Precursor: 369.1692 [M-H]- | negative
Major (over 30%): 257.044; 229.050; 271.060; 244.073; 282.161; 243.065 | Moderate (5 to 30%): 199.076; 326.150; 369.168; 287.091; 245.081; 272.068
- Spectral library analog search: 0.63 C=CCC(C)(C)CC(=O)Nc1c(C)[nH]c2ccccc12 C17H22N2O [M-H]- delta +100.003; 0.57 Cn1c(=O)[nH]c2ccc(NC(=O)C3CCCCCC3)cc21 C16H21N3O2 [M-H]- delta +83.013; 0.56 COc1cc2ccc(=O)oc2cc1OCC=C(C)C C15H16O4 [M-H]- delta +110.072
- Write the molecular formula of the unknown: C22H26O5
- Annotation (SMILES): O=C1C(OC)=C(C)C(=O)c2c1cc(O)c1c2OC(C)C1(C)CCC=C(C)C
- Which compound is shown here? Furaquinocin C
- MS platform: Orbitrap ID-X
- Collision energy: NCE 45
